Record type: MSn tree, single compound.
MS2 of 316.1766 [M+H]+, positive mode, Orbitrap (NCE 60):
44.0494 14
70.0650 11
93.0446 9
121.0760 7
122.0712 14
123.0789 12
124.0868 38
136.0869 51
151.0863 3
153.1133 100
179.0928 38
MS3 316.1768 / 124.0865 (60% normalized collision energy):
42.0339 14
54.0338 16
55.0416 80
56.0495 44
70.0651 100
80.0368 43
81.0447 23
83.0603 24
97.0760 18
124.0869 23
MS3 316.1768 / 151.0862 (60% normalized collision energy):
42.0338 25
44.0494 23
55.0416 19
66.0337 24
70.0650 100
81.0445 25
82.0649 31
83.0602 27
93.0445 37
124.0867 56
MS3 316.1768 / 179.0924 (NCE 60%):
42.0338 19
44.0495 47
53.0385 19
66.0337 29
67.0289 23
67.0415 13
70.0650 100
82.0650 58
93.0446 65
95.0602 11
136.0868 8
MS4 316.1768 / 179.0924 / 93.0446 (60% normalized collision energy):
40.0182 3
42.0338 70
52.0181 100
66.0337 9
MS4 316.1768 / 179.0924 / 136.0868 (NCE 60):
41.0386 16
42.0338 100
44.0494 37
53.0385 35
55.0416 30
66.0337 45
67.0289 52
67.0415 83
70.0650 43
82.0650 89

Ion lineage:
C16H22N5O2+, minus C10H12N2O2 gives C6H10N3+
C16H22N5O2+, minus C8H11N3O gives C8H11N2O+
C16H22N5O2+, minus C8H11NO gives C8H11N4O+, minus C3H6N2O gives C5H5N2+
C16H22N5O2+, minus C8H11NO gives C8H11N4O+, minus CHNO gives C7H10N3+
Q: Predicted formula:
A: C16H21N5O2
Q: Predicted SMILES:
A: COc1ccc(NC(=O)NCc2nccc(N(C)C)n2)c(C)c1
